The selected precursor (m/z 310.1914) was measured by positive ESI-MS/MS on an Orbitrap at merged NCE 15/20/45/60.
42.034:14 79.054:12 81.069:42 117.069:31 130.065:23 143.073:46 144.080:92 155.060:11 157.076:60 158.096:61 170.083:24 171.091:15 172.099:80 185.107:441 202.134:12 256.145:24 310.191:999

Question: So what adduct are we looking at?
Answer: [M+H]+
Question: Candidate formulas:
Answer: C19H23N3O (0.0 ppm), C9H21F2N9O (+1.3 ppm), C11H27N5O3S (+2.1 ppm), C16H24FN3O2 (-3.7 ppm), C14H23F4N3 (+4.2 ppm); 6 CHNOPSFCl formulas within 5 ppm
Question: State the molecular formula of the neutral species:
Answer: C19H23N3O
Question: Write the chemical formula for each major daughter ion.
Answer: 185.107 C12H13N2+; 172.099 C11H12N2+; 158.096 C11H12N+; 157.076 C10H9N2+; 144.080 C10H10N+
Question: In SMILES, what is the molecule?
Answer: Cn1nccc1-c1ccc(CCNC(=O)C2CC=CCC2)cc1
